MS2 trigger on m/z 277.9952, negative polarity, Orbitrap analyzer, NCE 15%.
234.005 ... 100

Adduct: [M-H]-
Candidate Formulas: C9H5ClF3N3O2 (+0.9 ppm), C7HF4N5O3 (+3.3 ppm), C7H10ClN5OS2 (+3.4 ppm); 24 CHNOPSFCl formulas within 5 ppm
Formula: C9H5ClF3N3O2
Fragments: 234.005 C8H4ClF3N3-
Groups: carboxylic acid; pyrazole; pyrimidine; trifluoromethyl; aryl chloride
Smiles: Cc1cc(C(F)(F)F)n2nc(C(=O)O)c(Cl)c2n1
